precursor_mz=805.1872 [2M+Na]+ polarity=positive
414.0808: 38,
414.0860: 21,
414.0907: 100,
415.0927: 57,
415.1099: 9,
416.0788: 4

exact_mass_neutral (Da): 391.0980. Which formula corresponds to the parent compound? C18H15F2N3O5. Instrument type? Bruker timsTOF Pro 2. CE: 40 eV. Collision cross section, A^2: 258.2.
